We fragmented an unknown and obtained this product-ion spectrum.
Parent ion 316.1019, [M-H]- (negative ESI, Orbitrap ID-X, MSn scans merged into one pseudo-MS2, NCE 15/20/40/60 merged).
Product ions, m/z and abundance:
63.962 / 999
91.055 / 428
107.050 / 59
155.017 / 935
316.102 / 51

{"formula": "C17H19NO3S", "smiles": "Cc1ccc(S(=O)(=O)CCCC(=O)Nc2ccccc2)cc1", "name": "N-phenyl-4-tosylbutanamide"}
